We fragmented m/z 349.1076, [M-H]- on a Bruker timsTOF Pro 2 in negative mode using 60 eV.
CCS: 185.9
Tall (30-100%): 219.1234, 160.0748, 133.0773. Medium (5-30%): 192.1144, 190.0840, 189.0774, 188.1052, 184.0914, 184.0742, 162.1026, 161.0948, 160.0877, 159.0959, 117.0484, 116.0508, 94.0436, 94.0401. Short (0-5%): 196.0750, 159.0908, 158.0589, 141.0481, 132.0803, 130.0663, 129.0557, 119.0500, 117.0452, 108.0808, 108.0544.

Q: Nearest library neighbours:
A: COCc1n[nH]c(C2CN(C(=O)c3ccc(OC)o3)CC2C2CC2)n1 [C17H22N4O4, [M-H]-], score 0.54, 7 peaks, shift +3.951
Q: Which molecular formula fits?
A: C16H19ClN4O3
Q: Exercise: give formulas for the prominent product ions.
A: 219.1234 C11H15N4O-, 189.0774 C9H9N4O-, 162.1026 C9H12N3-, 160.0877 C9H10N3-, 160.0748 C10H10NO-, 133.0773 C8H9N2-, 116.0508 C8H6N-, 94.0401 C4H4N3-
Q: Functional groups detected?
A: amide; methoxy; pyrrolidine; furan; aryl chloride
Q: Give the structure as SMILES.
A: N1(C(=O)c2ccoc2Cl)CC(c2nc(COC)n[nH]2)C(C2CC2)C1
